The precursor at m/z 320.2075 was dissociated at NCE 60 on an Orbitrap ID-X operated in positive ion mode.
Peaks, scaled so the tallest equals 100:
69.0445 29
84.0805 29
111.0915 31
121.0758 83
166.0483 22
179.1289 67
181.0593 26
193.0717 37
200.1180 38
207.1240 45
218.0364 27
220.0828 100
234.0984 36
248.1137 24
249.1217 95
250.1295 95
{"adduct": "[M+H]+", "candidate_formulas": "C16H33NOS2 (-0.4 ppm), C11H26ClN9 (+0.8 ppm), C16H25N5O2 (-1.9 ppm), C11H25F4N5O (+2.2 ppm), C15H29NO6 (+2.3 ppm)", "formula": "C16H25N5O2", "smiles": "CCCCCn1c(N2CCCCC2)nc2c1c(=O)[nH]c(=O)n2C"}
